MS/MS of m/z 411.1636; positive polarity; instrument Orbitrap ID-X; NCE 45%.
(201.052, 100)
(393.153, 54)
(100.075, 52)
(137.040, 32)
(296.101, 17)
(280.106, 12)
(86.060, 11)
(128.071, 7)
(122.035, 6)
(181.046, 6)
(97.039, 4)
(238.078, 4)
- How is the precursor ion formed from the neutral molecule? [M+H]+
- Candidate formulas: C19H21F3N4O3 (-0.6 ppm), C14H27N4O8P (-0.8 ppm), C15H28FN4O4PS (+2.5 ppm), C14H24F6N4OS (-2.9 ppm); 82 CHNOPSFCl formulas within 5 ppm
- What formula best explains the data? C19H21F3N4O3
- Assign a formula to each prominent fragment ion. 393.153 C19H20F3N4O2+; 296.101 C14H13F3N3O+; 280.106 C14H13F3N3+; 201.052 C10H8F3O+; 100.075 C5H10NO+
- Which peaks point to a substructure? 100.075 = methylene-morpholinium
- What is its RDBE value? 10
- Deduced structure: O=C(Nc1ccn(CC(=O)N2CCOCC2)n1)c1ccccc1CCC(F)(F)F
